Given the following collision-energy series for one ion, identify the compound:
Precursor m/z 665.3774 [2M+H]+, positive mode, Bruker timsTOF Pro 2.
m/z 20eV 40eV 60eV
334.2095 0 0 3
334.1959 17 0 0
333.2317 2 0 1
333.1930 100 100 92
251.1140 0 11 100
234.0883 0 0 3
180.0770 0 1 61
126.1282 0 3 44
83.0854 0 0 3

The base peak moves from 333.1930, C17H25N4O3+, at the lowest energy to 251.1140, C11H15N4O3+, at the highest.
Q: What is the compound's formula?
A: C17H24N4O3
Q: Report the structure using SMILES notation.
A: CN(CC(=O)Nc1cc(C(N)=O)cc(C(N)=O)c1)C1CCCCC1
